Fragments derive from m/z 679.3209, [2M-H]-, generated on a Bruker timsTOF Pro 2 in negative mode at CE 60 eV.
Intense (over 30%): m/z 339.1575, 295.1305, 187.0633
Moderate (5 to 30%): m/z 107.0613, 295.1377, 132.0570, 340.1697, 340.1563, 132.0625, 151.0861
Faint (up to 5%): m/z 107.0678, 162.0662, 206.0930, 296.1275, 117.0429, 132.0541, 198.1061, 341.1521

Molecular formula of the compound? C17H20N6O2. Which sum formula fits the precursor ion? C34H39N12O4-. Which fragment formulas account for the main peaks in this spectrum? 339.1575 C17H19N6O2-; 295.1305 C15H15N6O-; 187.0633 C9H7N4O-. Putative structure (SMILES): Cc1ccc2nnc(CNC(=O)c3n[nH]c4c3CC(C)OC4C)n2c1.
